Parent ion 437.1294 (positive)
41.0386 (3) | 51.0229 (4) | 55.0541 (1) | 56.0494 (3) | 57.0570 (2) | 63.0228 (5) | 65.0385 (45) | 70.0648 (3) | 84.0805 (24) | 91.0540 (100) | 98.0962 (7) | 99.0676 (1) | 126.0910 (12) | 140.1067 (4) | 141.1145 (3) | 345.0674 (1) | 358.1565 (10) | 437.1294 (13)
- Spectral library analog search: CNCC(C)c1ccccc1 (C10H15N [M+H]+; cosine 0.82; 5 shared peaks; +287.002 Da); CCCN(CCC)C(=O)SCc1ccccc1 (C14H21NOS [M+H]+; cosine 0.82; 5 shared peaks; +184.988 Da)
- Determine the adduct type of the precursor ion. [M+H]+
- Neutral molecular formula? C21H25ClN2O4S
- Groups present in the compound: amide, sulfonamide, benzene ring, aryl chloride
- What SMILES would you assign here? O=C(COc1ccc(S(=O)(=O)NCc2ccccc2)cc1Cl)N1CCCCCC1
- Proper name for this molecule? 4-[2-(1-azepanyl)-2-oxoethoxy]-N-benzyl-3-chlorobenzenesulfonamide
- Instrument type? Orbitrap ID-X, MSn scans merged into one pseudo-MS2
- Energy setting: stepped or merged NCE 20/30/40/60
